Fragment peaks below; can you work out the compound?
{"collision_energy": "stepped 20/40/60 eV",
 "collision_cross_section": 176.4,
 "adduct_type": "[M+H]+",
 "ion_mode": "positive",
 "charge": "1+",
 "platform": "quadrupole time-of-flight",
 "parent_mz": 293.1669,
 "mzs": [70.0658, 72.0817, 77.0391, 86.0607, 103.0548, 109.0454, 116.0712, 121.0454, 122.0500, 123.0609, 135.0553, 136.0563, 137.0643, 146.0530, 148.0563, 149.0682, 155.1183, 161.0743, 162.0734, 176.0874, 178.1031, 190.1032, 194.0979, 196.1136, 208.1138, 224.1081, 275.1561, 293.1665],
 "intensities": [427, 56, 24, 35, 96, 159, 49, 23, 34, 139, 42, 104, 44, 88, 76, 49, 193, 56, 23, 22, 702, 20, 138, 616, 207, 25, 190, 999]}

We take [M+H]+, so the intact neutral weighs 293.1669 - 1.0073 = 292.1596 Da.
Mass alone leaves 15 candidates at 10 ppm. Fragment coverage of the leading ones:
C16H21FN2O2 +3.1 ppm, 93%
C19H20N2O +7.1 ppm, 55%
C9H18F2N8O +8.4 ppm, 84%
C11H24N4O3S +9.3 ppm, 73%
Formula C16H21FN2O2 matches the most product ion signal (+3.1 ppm, 7 rings plus double bonds).
What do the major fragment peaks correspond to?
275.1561 C16H20FN2O+, loss of water (H2O)
208.1138 C12H15FNO+, loss of C4H7NO
196.1136 C11H15FNO+, loss of C5H7NO
194.0979 C11H13FNO+, loss of C5H9NO
178.1031 C11H13FN+, loss of C5H9NO2
155.1183 C8H15N2O+, loss of C8H7FO
123.0609 C8H8F+, loss of C8H14N2O2
109.0454 C7H6F+, loss of C9H16N2O2; fluorobenzyl
70.0658 C4H8N+, loss of C12H14FNO2
Fragment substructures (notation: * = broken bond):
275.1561 *C(C)CN(CC(*)c1ccc(F)cc1)C(=O)CNC1CC1
196.1136 *N1CC(C)OC(c2ccc(F)cc2)C1
194.0979 *N1CC(C)OC(c2ccc(F)cc2)C1
155.1183 *C(C)CN(*)C(=O)CNC1CC1
The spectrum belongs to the C16H21FN2O2 compound c1(F)ccc(C2CN(C(=O)CNC3CC3)CC(C)O2)cc1.
